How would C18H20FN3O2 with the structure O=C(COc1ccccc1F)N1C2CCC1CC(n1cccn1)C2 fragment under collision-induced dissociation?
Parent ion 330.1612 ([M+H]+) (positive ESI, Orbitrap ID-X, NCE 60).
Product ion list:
MZ=110.0961 I=1.000 id=C7H12N+
MZ=125.0395 I=0.865 id=C7H6FO+
MZ=97.0445 I=0.497 id=C6H6F+
MZ=122.0962 I=0.369 id=C8H12N+
MZ=68.0492 I=0.219 id=C4H6N+
MZ=81.0570 I=0.186 id=C5H7N+
MZ=123.1040 I=0.160 id=C8H13N+
MZ=93.0696 I=0.151 id=C7H9+
